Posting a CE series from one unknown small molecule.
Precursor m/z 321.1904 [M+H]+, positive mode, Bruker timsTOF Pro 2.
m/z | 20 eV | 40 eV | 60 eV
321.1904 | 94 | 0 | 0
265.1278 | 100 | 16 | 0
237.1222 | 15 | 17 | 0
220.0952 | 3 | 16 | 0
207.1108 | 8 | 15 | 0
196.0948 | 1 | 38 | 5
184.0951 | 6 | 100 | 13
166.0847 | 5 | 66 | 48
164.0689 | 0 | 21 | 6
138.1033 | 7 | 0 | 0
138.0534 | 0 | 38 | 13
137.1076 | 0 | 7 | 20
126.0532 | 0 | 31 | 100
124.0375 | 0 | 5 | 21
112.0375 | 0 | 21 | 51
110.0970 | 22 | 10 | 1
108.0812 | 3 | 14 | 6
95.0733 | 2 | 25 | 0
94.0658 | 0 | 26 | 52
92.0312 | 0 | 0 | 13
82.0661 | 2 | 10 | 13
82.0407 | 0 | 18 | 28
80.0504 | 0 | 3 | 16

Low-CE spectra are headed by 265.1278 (C10H16F3N4O+); high-CE spectra are headed by 126.0532 (C4H7F3N+).
Dominant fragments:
265.1278 C10H16F3N4O+, 196.0948 C8H13F3NO+, 184.0951 C7H13F3NO+, 166.0847 C7H11F3N+, 164.0689 C7H9F3N+, 138.0534 C5H7F3N+, 126.0532 C4H7F3N+, 124.0375 C4H5F3N+
Write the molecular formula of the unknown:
C14H23F3N4O
Candidate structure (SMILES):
n1nc(CN2CCCC(CO)C2C(F)(F)F)cn1C(C)(C)C
